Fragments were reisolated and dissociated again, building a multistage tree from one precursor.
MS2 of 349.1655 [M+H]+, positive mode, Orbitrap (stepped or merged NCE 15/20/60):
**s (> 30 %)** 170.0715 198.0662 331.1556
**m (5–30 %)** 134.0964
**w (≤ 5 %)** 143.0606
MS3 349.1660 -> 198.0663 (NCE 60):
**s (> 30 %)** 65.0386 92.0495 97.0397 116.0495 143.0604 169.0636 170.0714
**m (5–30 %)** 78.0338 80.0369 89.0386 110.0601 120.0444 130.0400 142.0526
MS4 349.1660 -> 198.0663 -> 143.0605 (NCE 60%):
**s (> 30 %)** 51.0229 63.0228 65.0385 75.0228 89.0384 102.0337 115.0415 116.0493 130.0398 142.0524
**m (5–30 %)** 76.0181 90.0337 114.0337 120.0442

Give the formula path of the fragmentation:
C20H21N4O2+ -(C9H13NO)-> C11H8N3O+ -(C2HNO)-> C9H7N2+
Formula	C20H20N4O2
Smiles	c1(Nc2ncccn2)ccc(C(=O)NC(C)C(O)c2ccccc2)cc1
